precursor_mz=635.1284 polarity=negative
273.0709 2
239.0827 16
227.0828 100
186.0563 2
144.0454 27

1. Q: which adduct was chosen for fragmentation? [2M-H]-
2. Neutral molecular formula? C15H14N2O4S
3. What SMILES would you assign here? c1cccc2c(=O)[nH]c(C(=O)NC3(C(=O)O)CCSC3)cc12
4. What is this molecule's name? 3-(1-oxo-1,2-dihydroisoquinoline-3-amido)thiolane-3-carboxylic acid
5. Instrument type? Bruker timsTOF Pro 2
6. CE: 60 eV
7. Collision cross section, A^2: 241.8
